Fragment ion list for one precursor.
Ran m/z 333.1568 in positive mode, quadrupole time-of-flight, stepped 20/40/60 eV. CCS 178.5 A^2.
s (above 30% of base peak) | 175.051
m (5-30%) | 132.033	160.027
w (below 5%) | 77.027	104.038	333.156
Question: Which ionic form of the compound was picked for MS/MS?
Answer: [M+H]+
Question: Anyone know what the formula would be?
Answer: C16H20N4O4
Question: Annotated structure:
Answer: c12c(OC)cccn1ncc2C(=O)N1CCC(OC(=O)N(C)C)C1
